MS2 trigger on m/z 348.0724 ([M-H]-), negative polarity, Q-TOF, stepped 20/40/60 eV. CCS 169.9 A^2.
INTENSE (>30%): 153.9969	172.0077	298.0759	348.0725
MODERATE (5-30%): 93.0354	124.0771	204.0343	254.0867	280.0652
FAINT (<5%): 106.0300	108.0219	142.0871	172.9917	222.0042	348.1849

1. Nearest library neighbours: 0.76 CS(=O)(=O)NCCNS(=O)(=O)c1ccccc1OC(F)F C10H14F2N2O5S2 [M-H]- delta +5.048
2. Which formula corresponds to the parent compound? C14H17F2NO5S
3. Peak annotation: 298.0759 C13H16NO5S-; 172.0077 C6H6NO3S-; 153.9969 C6H4NO2S-
4. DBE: 6
5. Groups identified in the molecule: carboxylic acid; sulfonamide; benzene ring
6. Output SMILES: O=C(O)C1CCCC(NS(=O)(=O)c2ccccc2OC(F)F)C1
